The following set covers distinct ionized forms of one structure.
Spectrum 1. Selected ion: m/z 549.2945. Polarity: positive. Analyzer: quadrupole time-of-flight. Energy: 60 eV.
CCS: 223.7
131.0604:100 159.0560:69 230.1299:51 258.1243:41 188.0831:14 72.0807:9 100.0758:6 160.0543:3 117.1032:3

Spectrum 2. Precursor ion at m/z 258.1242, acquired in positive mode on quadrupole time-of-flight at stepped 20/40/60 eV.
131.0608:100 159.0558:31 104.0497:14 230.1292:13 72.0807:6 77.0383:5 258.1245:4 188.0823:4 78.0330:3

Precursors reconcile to 274.1436 from 549.2945 as [2M+H]+; 274.1435 from 258.1242 as [M+H-NH3]+.
1. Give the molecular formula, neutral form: C14H18N4O2
2. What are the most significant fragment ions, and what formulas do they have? from the [M+H-NH3]+ precursor, 230.1292 C13H16N3O+; 188.0823 C10H10N3O+; 159.0558 C9H7N2O+; 131.0608 C8H7N2+; 72.0807 C4H10N+
3. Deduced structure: CC(C)(CNC(=O)Cc1c[nH]c2ncccc12)C(N)=O
